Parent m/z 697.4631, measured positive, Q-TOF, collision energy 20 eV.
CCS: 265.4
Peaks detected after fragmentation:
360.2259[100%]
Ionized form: [2M+Na]+. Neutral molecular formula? C18H31N3O3. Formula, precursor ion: C36H62N6NaO6+.
